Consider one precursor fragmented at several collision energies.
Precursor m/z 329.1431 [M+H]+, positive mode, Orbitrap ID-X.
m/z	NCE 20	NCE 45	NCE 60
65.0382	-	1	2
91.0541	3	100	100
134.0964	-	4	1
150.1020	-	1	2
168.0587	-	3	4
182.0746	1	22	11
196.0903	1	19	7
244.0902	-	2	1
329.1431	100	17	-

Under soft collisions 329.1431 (C17H21N4OS+) leads; under hard collisions 91.0541 (C7H7+) leads.
{"formula": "C17H20N4OS", "smiles": "CSc1nc(C)cc(N2CCN(Cc3ccccc3)C(=O)C2)n1", "name": "1-benzyl-4-[6-methyl-2-(methylsulfanyl)pyrimidin-4-yl]piperazin-2-one"}
